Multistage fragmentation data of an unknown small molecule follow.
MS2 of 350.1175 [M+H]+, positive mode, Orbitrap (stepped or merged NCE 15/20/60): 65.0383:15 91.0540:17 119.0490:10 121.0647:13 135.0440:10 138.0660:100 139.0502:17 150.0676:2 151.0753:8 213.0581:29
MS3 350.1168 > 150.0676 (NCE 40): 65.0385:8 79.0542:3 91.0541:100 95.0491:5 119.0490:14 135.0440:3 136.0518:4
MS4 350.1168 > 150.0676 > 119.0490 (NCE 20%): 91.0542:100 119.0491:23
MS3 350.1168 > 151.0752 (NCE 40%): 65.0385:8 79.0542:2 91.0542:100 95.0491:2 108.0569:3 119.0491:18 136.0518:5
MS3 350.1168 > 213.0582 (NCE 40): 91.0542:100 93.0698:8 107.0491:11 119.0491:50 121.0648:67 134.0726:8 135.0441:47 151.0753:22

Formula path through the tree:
C16H20N3O4S+ -(C6H7N3O)-> C10H13O3S+
formula: C16H19N3O4S
smiles: COc1cc(C(C)NC(=O)c2ccc(C)nn2)ccc1S(C)(=O)=O
